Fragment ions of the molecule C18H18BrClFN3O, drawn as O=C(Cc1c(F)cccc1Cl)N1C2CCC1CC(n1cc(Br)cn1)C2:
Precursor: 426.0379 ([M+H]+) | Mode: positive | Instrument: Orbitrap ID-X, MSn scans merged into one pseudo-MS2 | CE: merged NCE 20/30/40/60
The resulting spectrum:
41.039|18, 65.038|10, 67.054|56, 68.049|24, 110.096|100, 143.006|12, 280.090|19, 426.038|29
